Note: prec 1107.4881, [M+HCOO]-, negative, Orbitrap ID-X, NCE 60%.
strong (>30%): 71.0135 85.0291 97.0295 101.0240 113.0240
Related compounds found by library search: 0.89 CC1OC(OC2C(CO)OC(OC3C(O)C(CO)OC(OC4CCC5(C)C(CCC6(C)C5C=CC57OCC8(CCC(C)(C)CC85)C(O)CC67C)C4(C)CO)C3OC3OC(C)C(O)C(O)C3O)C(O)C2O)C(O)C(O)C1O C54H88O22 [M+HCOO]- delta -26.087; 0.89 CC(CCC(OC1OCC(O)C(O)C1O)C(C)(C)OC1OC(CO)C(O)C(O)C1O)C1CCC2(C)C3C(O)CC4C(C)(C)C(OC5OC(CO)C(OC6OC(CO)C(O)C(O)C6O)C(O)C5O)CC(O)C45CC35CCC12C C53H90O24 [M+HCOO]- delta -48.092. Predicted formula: C50H78O24. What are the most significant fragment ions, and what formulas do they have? 113.0240 C5H5O3-, 101.0240 C4H5O3-, 97.0295 C5H5O2-, 85.0291 C4H5O2-, 71.0135 C3H3O2-. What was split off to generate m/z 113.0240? C46H74O23. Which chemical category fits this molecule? Lipids and lipid-like molecules > Steroids and steroid derivatives > Steroidal glycosides. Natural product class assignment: Terpenoids; Steroids; Spirostane steroids. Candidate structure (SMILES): CC1CCC2(OC1)OC1CC3C4CCC5CC(OC6OC(CO)C(OC7OC(CO)C(O)C(OC8OCC(O)C(O)C8O)C7OC7OC(CO)C(O)C(O)C7O)C(O)C6O)C(O)CC5(C)C4=CC(=O)C3(C)C1C2C. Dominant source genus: Hosta.
